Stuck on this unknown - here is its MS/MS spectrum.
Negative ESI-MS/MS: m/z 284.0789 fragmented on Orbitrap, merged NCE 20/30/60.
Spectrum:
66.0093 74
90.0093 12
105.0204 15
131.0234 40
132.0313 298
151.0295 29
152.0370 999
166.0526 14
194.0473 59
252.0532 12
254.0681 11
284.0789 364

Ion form [M-H]-; neutral M computed as 284.0789 + 1.0073 = 285.0862.
Formula: C10H12FN5O4, -4.1 ppm, RDBE 7 (one of 15 candidates at 5 ppm).
Working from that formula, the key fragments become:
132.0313 C5H2N5-, loss of C5H9FO4
131.0234 C5HN5-, loss of C5H10FO4
Fragment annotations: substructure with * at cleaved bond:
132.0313 *c1nc(N)c2ncn(*)c2n1
131.0234 *c1nc(N)c2ncn(*)c2n1
To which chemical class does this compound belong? Purine nucleosides
Verdict: Fludarabine, formula C10H12FN5O4, SMILES Nc1nc(F)nc2c1ncn2C1OC(CO)C(O)C1O.
